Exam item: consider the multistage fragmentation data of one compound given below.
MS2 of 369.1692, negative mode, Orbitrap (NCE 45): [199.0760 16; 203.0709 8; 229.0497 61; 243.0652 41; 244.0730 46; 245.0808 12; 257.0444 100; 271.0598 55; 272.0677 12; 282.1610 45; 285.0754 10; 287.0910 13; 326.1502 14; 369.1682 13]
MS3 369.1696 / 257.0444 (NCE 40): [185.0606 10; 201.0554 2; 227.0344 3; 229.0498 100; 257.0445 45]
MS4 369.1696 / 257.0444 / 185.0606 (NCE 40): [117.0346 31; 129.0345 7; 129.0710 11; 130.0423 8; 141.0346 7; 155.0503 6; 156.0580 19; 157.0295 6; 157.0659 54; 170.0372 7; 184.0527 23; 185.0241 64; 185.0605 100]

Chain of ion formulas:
C22H25O5-, minus C8H16 gives C14H9O5-, minus C2O3 gives C12H9O2-
Ion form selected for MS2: [M-H]-. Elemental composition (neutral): C22H26O5. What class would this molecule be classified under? Organoheterocyclic compounds > Naphthofurans. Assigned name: Furaquinocin C. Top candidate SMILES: COC1=C(C)C(=O)c2c(cc(O)c3c2OC(C)C3(C)CCC=C(C)C)C1=O.
